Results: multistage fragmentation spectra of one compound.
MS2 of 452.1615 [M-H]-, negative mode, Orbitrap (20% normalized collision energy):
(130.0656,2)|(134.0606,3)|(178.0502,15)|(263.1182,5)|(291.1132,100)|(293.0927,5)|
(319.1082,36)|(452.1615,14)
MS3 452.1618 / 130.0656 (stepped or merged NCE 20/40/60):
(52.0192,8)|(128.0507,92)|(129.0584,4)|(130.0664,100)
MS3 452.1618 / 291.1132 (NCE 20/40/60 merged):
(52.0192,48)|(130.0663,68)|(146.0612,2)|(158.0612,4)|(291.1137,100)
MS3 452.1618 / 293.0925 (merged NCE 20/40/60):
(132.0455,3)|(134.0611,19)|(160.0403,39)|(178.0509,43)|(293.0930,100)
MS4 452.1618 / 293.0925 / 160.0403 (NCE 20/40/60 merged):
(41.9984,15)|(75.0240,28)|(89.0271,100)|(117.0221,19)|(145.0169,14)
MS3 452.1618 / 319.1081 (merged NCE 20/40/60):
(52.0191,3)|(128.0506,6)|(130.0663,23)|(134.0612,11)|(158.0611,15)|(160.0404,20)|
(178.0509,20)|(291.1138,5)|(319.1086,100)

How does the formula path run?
C27H22N3O4-, minus C18H14N2O4 gives C9H8N-
C27H22N3O4-, minus C9H7NO2 gives C18H15N2O2-
C27H22N3O4-, minus C10H9NO gives C17H13N2O3-, minus C8H7NO gives C9H6NO2-
C27H22N3O4-, minus C8H7NO gives C19H15N2O3-
Q: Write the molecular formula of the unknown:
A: C27H23N3O4
Q: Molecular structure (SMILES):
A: CN1C(=O)c2ccc(C(=O)N3c4ccccc4CCC3C(=O)Nc3ccccc3C)cc2C1=O
